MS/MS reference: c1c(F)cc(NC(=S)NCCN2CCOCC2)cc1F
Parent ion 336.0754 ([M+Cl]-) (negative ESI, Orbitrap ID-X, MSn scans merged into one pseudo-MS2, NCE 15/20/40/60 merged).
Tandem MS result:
strong (>30%): 128.0317 300.0987
medium (5-30%): 88.0192 108.0255
weak (<5%): 87.0114 336.0756
